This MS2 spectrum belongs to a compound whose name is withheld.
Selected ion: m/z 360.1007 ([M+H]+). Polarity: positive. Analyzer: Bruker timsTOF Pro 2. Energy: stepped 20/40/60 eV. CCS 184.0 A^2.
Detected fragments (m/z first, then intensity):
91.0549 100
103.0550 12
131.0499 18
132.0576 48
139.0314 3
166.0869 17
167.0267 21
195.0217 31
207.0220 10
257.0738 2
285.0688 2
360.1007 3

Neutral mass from [M+H]+: 360.1007 - 1.0073 = 359.0934 Da.
formula_candidates=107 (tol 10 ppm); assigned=C19H18ClNO4; error=+2.8 ppm; rdbe=11
Observed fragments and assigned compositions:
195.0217 C10H8ClO2+, loss of C9H11NO2
167.0267 C9H8ClO+, loss of C10H11NO3
166.0869 C9H12NO2+, loss of C10H7ClO2
131.0499 C9H7O+, loss of C10H12ClNO3
103.0550 C8H7+, loss of C11H12ClNO4
91.0549 C7H7+, loss of C12H12ClNO4; benzyl/tropylium
The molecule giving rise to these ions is O=C(O)CN(Cc1ccccc1)C(=O)C1COc2ccc(Cl)cc2C1 (C19H18ClNO4).
